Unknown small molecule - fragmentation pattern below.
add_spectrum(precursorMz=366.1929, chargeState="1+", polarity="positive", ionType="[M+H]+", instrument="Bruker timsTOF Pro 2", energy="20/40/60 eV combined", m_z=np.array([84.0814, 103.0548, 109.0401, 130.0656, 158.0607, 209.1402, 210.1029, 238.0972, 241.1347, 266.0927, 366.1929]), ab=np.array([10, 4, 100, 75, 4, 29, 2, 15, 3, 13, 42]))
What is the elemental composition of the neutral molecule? C20H23N5O2
Annotation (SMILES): Cn1cc(C(=O)NC2CCN(C(=O)Cc3c[nH]c4ccccc34)CC2)cn1
